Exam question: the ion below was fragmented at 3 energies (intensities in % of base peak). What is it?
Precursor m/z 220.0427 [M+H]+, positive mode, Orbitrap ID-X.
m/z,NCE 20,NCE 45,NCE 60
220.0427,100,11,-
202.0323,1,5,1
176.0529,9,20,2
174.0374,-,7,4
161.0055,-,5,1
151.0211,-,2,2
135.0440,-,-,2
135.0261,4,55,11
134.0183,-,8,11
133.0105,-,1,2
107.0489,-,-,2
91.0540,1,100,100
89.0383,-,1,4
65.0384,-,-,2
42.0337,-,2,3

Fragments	176.0529 C10H10NS+
Formula	C11H9NO2S
Smiles	Cc1nc(-c2ccc(C(=O)O)cc2)cs1
